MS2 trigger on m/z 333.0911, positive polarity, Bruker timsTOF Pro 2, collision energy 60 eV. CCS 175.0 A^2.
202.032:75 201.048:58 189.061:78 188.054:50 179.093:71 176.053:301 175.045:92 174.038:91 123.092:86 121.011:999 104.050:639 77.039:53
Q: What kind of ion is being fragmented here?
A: [M+H]+
Q: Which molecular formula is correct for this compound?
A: C16H16N2O4S
Q: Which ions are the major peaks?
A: 202.032 C11H8NOS+, 201.048 C11H9N2S+, 176.053 C10H10NS+, 175.045 C10H9NS+, 174.038 C10H8NS+, 77.039 C6H5+
Q: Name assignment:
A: 4-(4-methyl-2-phenyl-1,3-thiazole-5-carbonyl)morpholine-2-carboxylic acid
Q: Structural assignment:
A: c1cccc(-c2nc(C)c(C(=O)N3CCOC(C(=O)O)C3)s2)c1
